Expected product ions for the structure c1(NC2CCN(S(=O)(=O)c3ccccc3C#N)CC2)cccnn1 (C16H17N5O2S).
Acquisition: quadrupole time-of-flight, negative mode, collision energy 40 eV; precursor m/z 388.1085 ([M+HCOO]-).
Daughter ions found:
93.045 Th, 98 [C5H5N2-]
94.042 Th, 167 [C4H4N3-]
102.034 Th, 999 [C7H4N-]
117.045 Th, 47 [C7H5N2-]
118.028 Th, 65
118.042 Th, 49 [C6H4N3-]
120.057 Th, 223 [C6H6N3-]
143.060 Th, 53
148.088 Th, 847 [C8H10N3-]
165.997 Th, 703 [C7H4NO2S-]
177.111 Th, 59
177.116 Th, 74
181.007 Th, 122 [C7H5N2O2S-]
195.067 Th, 104
195.071 Th, 66 [C8H11N4S-]
342.102 Th, 59 [C16H16N5O2S-]
CCS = 186.3
